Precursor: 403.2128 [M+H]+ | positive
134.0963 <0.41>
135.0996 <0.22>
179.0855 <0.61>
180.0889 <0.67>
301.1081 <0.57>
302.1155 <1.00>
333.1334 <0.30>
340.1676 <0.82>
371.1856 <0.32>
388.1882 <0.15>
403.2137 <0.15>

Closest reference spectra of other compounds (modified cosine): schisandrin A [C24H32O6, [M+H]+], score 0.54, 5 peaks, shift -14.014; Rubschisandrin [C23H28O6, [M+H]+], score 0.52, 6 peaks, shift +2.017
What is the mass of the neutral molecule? 402.2042
Best-fit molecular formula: C23H30O6
So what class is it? Tannins / Hydrolyzable tannins
Origin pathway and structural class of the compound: Shikimates and Phenylpropanoids > Lignans
Suggested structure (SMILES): O(C)c1c(OC)c(OC)cc2c1-c1c(cc(OC)c(OC)c1O)CC(C)C(C)C2
Name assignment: Schisanhenol
MS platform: Orbitrap ID-X
Energy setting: 30% (normalized)
